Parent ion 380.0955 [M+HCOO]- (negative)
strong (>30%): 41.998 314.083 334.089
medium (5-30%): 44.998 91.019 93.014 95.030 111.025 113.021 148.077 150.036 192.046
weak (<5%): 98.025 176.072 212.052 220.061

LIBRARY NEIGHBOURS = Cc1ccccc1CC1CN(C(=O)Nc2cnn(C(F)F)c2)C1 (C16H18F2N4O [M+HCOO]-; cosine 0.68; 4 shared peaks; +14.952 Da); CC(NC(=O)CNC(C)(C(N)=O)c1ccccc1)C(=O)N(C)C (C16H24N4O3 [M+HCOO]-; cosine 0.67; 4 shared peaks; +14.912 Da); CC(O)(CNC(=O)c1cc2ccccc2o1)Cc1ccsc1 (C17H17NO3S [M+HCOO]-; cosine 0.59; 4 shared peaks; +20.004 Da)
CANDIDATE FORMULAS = C17H15F2NO4 (+1.1 ppm), C13H14FN7OS (+2.5 ppm), C12H19ClFN5OS (-3.0 ppm); 34 CHNOPSFCl formulas within 5 ppm
FORMULA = C17H15F2NO4
DIAGNOSTIC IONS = 41.998 = cyanate
GROUPS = amide, alcohol, benzene ring, aryl fluoride
SMILES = CC(O)(CNC(=O)c1ccc(F)cc1F)c1ccc2c(c1)OCO2
INSTRUMENT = Orbitrap ID-X, MSn scans merged into one pseudo-MS2
COLLISION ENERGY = stepped or merged NCE 15/20/40/60
